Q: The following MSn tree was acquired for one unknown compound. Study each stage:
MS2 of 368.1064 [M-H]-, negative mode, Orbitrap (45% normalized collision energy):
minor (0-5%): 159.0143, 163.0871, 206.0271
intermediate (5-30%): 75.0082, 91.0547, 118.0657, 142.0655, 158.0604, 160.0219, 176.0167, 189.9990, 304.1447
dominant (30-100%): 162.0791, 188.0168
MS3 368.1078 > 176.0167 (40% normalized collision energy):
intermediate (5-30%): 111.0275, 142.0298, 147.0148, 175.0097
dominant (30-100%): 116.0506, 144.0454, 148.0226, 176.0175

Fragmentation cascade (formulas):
C19H18N3O3S- -(C10H12N2O2)-> C9H6NOS-
formula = C19H19N3O3S
smiles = CNC(=O)Cc1ccc(NS(=O)(=O)c2c(C)ccc3cccnc23)cc1
